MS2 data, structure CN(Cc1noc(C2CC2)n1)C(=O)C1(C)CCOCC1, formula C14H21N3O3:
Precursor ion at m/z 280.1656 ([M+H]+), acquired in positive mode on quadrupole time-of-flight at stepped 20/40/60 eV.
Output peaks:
> 30 %: 99.0805 [C6H11O+] | 5–30 %: 79.0541 [C6H7+], 81.0698 [C6H9+], 280.1663 [C14H22N3O3+] | ≤ 5 %: 69.0699 [C5H9+], 127.0753 [C7H11O2+]
